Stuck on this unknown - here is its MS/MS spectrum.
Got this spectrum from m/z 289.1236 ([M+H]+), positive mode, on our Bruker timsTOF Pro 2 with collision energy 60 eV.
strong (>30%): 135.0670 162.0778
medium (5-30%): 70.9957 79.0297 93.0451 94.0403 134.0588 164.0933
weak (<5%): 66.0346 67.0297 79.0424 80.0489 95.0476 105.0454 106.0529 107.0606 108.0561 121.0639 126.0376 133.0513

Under [M+H]+, neutral M equals 289.1236 - 1.0073 = 288.1163 Da.
Mass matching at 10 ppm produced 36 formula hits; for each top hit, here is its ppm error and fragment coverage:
C13H16N6S +2.1 ppm, 100%
C10H14F2N6O2 +5.9 ppm, 100%
C12H20N2O4S +6.8 ppm, 100%
Rather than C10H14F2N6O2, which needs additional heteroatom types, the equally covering C13H16N6S is selected (+2.1 ppm, RDBE 9).
Product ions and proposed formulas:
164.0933 C7H10N5+, loss of C6H7NS
162.0778 C7H8N5+, loss of C6H9NS
135.0670 C6H7N4+, loss of C7H10N2S
134.0588 C6H6N4+, loss of C7H11N2S
126.0376 C6H8NS+, loss of C7H9N5
The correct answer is N-[(2-ethyl-1,3-thiazol-4-yl)methyl]-N,2-dimethyl-[1,2,4]triazolo[1,5-b]pyridazin-6-amine, C13H16N6S, SMILES CCc1nc(CN(C)c2ccc3nc(C)nn3n2)cs1.
